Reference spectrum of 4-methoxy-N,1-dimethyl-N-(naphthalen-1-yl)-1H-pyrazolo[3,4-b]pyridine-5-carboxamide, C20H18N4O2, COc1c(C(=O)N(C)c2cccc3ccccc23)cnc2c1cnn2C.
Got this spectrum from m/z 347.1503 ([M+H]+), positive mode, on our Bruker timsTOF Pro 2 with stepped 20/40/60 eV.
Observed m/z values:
132.056 14 C7H6N3+
157.088 7 C11H11N+
162.067 10 C8H8N3O+
168.081 7 C12H10N+
176.046 11 C8H6N3O2+
190.062 56 C9H8N3O2+
192.077 8 C9H10N3O2+
347.151 100 C20H19N4O2+
Ion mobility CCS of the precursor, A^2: 178.6
